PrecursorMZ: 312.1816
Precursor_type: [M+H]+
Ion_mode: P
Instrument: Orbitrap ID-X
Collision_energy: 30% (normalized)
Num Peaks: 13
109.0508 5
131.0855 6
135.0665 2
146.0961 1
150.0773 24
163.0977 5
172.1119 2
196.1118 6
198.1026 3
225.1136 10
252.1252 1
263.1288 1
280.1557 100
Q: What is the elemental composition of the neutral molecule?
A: C17H21N5O
Q: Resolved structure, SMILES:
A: CCC(CNc1cc(C)nc2ncnn12)(OC)c1ccccc1
